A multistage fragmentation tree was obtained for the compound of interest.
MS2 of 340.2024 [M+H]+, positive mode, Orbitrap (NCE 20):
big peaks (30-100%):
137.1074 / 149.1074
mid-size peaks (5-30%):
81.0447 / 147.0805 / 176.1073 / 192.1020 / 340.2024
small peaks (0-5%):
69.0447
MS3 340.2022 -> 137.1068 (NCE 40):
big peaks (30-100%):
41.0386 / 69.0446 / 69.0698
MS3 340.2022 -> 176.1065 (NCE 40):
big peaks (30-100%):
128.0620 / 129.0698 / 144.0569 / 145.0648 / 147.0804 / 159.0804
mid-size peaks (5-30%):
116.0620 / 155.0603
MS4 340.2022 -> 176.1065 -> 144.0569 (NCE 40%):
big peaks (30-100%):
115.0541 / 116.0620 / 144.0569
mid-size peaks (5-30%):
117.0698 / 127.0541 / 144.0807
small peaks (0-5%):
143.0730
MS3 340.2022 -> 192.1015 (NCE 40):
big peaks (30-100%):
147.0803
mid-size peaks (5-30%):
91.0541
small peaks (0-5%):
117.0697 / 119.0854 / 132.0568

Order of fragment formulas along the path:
C20H26N3O2+ -(C12H13NO2)-> C8H13N2+
C20H26N3O2+ -(C9H12N2O)-> C11H14NO+ -(CH6N)-> C10H8O+
C20H26N3O2+ -(C9H12N2)-> C11H14NO2+
{"formula": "C20H25N3O2", "smiles": "COc1cccc2c1C(C(=O)NCc1cnn(CC3CCC3)c1)CC2"}
